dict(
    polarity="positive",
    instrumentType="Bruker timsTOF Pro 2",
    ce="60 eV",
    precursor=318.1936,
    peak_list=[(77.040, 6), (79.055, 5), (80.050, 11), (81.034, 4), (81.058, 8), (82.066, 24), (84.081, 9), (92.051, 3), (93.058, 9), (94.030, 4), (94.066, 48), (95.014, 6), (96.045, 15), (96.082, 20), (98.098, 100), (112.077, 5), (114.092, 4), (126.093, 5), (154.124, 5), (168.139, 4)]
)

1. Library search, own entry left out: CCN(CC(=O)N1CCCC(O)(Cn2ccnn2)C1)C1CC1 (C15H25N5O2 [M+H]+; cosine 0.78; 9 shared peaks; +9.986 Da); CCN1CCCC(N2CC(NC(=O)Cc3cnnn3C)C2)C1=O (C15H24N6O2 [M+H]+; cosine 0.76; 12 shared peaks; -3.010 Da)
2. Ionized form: [M+H]+
3. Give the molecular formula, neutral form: C16H23N5O2
4. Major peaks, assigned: 98.098 C6H12N+, 96.082 C6H10N+, 96.045 C5H6NO+, 94.066 C6H8N+, 82.066 C5H8N+
5. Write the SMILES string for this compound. CC(C)(C)C(=O)N1CCC(Cn2nnc(-c3ccco3)n2)CC1
